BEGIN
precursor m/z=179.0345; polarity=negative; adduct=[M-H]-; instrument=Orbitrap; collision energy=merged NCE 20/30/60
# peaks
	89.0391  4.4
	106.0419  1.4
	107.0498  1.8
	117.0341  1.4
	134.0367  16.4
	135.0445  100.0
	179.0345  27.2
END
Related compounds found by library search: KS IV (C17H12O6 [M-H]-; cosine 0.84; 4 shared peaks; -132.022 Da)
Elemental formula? C9H8O4
Molecule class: Hydroxycinnamic acids and derivatives
NP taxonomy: Shikimates and Phenylpropanoids; Phenylpropanoids (C6-C3)
What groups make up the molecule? carboxylic acid; phenol; benzene ring
Any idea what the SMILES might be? O=C(O)C=Cc1ccc(O)c(O)c1
What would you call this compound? caffeic acid
Organisms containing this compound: Vitis vinifera, Olea europaea, Actaea racemosa and others
